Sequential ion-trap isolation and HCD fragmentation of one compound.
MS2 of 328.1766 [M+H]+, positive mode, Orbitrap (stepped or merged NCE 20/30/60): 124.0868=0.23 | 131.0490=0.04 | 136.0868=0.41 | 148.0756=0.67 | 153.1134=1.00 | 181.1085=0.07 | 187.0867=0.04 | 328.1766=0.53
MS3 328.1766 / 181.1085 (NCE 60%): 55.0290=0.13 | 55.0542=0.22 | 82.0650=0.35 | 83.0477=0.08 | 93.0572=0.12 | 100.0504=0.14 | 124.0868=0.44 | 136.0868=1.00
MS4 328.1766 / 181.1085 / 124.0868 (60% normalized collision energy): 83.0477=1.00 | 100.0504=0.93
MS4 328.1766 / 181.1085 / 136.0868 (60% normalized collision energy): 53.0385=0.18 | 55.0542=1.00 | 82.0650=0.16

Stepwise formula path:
C17H22N5O2+, minus C9H9NO gives C8H13N4O+, minus C2H3NO gives C6H10N3+
C17H22N5O2+, minus C9H9NO gives C8H13N4O+, minus CH3NO gives C7H10N3+
Formula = C17H21N5O2
Smiles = c1ccc2c(c1)OCCNC2C(=O)NCc1nnc2n1CCCC2
Name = N-({5H,6H,7H,8H-[1,2,4]triazolo[4,3-a]pyridin-3-yl}methyl)-2,3,4,5-tetrahydro-1,4-benzoxazepine-5-carboxamide
